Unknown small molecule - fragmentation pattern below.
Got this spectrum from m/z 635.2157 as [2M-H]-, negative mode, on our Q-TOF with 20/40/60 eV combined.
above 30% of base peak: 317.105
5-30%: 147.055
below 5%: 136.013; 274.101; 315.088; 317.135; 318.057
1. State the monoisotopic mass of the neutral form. 318.1117
2. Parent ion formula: C36H27N8O4-
3. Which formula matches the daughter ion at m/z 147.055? C8H7N2O-
4. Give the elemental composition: C18H14N4O2
5. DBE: 14
6. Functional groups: amide; benzene ring; pyridine; imidazole
7. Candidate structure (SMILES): Cn1c(=O)[nH]c2ccc(C(=O)Nc3cnc4ccccc4c3)cc21
